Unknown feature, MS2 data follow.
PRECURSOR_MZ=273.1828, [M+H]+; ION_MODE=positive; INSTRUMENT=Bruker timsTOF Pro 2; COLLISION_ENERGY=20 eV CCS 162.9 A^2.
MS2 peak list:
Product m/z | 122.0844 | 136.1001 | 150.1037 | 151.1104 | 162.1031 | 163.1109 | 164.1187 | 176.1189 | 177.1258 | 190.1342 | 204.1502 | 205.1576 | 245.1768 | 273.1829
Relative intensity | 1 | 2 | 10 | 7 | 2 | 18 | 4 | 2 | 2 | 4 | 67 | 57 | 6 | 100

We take [M+H]+, so the intact neutral weighs 273.1828 - 1.0073 = 272.1755 Da.
There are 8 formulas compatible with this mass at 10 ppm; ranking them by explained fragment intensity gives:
C14H20N6 +2.1 ppm, 90%
C11H21FN6O -2.1 ppm, 86%
C8H22F2N6O2 -6.3 ppm, 7%
C13H25ClN4 -4.6 ppm, 2%
C13H24N2O4 +7.0 ppm, 2%
Note: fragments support C14H20N6 best. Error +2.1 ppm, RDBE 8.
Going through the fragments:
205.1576 C12H19N3+, loss of C2H2N3
204.1502 C12H18N3+, loss of C2H3N3
190.1342 C11H16N3+, loss of C3H5N3
164.1187 C9H14N3+, loss of C5H7N3
163.1109 C9H13N3+, loss of C5H8N3
151.1104 C8H13N3+, loss of C6H8N3
150.1037 C8H12N3+, loss of C6H9N3
Portions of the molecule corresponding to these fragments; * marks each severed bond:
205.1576 *C1CCN(c2ccnc(C(C)C)n2)CC1
204.1502 *C1CCN(c2ccnc(C(C)C)n2)CC1
The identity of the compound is CC(C)c1nccc(N2CCC(n3ccnn3)CC2)n1, formula C14H20N6.
